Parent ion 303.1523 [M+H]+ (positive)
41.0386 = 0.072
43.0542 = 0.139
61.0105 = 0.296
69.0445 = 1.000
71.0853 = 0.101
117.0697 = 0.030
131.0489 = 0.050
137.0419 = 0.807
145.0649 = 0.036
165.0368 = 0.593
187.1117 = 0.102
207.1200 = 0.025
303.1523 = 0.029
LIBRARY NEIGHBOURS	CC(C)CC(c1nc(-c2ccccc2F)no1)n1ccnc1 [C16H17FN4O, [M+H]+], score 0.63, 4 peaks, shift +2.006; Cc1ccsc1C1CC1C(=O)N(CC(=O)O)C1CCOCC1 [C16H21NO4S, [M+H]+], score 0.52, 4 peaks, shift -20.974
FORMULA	C17H22N2OS
SMILES	CCCCCOc1ccccc1C(=CSC)n1ccnc1
NAME	Neticonazole
INSTRUMENT	Orbitrap ID-X
COLLISION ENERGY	NCE 30%
